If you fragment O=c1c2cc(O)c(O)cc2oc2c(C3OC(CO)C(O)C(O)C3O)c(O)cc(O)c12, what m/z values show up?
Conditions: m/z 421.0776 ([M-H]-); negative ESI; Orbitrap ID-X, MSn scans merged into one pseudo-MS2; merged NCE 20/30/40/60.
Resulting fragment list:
[258.0161,73.3][C13H6O6-] [259.0239,17.9][C13H7O6-] [271.0240,27.0][C14H7O6-] [272.0318,16.0][C14H8O6-] [273.0396,19.2][C14H9O6-] [301.0342,100.0][C15H9O7-] [331.0445,80.3][C16H11O8-] [421.0756,64.7][C19H17O11-]
